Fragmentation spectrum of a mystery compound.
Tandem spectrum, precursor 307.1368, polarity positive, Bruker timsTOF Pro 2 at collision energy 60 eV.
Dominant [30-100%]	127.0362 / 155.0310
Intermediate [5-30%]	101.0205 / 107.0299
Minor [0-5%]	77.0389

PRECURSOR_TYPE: [M+H]+
Formula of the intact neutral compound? C15H16F2N4O
Candidate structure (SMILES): Cc1cc(C(=O)N2CCCC(n3ccnn3)C2)c(F)cc1F
